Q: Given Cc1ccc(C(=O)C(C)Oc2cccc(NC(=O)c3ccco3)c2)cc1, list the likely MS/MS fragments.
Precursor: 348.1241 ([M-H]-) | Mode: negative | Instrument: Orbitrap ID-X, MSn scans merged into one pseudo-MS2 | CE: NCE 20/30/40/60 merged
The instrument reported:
strong (>30%): 201.0430 [C11H7NO3-] 173.0481 [C10H7NO2-] 172.0404 [C10H6NO2-]
medium (5-30%): 348.1225 [C21H18NO4-] 202.0509 [C11H8NO3-] 200.0352 [C11H6NO3-] 158.0247 147.0326 144.0455 [C9H6NO-] 134.0248 [C7H4NO2-] 114.0349 [C8H4N-] 41.9984 [CNO-]
weak (<5%): 199.0273 116.0506 [C8H6N-] 102.0349 [C7H4N-] 67.0189 [C4H3O-]
